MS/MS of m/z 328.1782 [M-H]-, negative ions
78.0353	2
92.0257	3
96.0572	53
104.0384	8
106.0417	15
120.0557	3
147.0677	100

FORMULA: C17H23N5O2
GROUPS: urea, pyrazole, pyrimidine
SMILES: Cc1cc2nccc(NC(=O)NC3(C4CCCCO4)CCC3)n2n1
INSTRUMENT: Bruker timsTOF Pro 2
COLLISION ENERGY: 60 eV
CCS: 182.9
